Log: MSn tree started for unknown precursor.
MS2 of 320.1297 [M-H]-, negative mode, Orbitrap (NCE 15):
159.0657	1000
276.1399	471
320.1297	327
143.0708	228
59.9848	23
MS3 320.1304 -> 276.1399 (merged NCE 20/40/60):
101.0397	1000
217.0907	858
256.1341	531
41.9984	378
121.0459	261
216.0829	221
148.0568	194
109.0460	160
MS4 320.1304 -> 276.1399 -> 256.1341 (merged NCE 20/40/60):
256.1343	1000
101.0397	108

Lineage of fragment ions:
C17H19FNO4- -(CO2)-> C16H19FNO2- -(FH)-> C16H18NO2-
Q: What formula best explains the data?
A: C17H20FNO4
Q: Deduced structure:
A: CC1(C(=O)N2CCc3cc(F)c(C(=O)O)cc3C2)CCCOC1
